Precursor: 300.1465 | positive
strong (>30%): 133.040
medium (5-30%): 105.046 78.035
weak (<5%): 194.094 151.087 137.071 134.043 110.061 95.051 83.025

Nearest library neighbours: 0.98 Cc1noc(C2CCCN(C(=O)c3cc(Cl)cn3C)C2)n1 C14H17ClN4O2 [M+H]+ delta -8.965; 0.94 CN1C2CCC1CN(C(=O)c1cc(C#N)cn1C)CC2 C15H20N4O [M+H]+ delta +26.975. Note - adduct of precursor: [M+H]+. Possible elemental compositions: C14H22ClN3O2 (-2.8 ppm), C15H17N5O2 (+3.3 ppm), C10H15F2N9 (-8.8 ppm), C13H27Cl2NO2 (-8.9 ppm); 25 CHNOPSFCl formulas within 10 ppm. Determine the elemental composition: C15H17N5O2. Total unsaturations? 10. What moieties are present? amide, nitrile, piperidine. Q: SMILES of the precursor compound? Cc1noc(C2CCCN(C(=O)c3cc(C#N)cn3C)C2)n1. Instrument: Bruker timsTOF Pro 2. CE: 40 eV. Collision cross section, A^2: 171.2.
